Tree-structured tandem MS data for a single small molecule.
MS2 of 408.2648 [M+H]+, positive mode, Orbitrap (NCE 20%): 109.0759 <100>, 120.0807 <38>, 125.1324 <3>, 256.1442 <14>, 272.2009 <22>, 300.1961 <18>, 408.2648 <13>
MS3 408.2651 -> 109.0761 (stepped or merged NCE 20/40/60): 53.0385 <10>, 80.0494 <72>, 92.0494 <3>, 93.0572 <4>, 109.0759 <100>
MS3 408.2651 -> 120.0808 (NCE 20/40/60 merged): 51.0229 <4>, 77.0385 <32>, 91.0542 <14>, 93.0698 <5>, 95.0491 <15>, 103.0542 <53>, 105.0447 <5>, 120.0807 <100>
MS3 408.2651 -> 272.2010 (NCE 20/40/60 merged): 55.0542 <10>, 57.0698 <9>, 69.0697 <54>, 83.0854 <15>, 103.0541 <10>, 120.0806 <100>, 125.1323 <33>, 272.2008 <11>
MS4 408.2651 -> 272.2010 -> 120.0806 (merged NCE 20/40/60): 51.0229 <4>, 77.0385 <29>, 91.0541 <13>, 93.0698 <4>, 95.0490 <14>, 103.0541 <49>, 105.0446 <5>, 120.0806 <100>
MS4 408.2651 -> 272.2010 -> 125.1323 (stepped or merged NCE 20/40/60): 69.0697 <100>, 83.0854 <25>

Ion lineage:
C25H34N3O2+ -(C19H25NO2)-> C6H9N2+
C25H34N3O2+ -(C17H24N2O2)-> C8H10N+
C25H34N3O2+ -(C7H8N2O)-> C18H26NO+ -(C10H16O)-> C8H10N+
C25H34N3O2+ -(C7H8N2O)-> C18H26NO+ -(C9H9NO)-> C9H17+
FORMULA: C25H33N3O2
SMILES: CC(C)C1CCC(C(=O)NC(Cc2ccccc2)C(=O)NCc2cccnc2)CC1
NAME: trans-N-[(2R)-1-oxo-3-phenyl-1-(pyridin-3-ylmethylamino)propan-2-yl]-4-propan-2-ylcyclohexane-1-carboxamide
